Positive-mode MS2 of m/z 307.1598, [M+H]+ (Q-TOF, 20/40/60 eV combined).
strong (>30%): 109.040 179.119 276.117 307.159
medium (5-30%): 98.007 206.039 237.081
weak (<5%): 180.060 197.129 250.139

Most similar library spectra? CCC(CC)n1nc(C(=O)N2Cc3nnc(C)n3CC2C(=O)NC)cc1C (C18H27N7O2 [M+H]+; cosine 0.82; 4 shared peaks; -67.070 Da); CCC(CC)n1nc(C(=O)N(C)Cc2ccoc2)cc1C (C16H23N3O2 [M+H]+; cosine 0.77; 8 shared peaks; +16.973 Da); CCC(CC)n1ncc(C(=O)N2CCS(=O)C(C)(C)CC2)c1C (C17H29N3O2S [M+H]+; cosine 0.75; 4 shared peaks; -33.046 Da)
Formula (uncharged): C15H22N4OS
From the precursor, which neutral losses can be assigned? CH5N (methylamine) to 276.117
Best-matching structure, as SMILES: CCC(CC)n1nc(C(=O)N(C)Cc2cscn2)cc1C
Chemical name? N,5-dimethyl-1-(pentan-3-yl)-N-[(1,3-thiazol-4-yl)methyl]-1H-pyrazole-3-carboxamide
